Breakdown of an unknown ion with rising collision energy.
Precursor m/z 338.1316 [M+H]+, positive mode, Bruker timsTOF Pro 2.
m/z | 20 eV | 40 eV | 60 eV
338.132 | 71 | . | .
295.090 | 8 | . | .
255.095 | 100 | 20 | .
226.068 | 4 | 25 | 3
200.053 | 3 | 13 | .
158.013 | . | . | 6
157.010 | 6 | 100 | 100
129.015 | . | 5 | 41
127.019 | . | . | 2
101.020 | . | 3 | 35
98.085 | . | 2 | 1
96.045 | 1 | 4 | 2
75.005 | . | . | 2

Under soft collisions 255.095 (C12H13F2N2O2+) leads; under hard collisions 157.010 (C7H3F2O2+) leads.
Assign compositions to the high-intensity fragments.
255.095 C12H13F2N2O2+; 226.068 C11H10F2NO2+; 200.053 C9H8F2NO2+; 157.010 C7H3F2O2+; 129.015 C6H3F2O+; 101.020 C5H3F2+
Determine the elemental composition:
C16H17F2N3O3
Structural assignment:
Cc1cc(CN2CCN(C(=O)c3c(F)ccc(O)c3F)CC2)on1
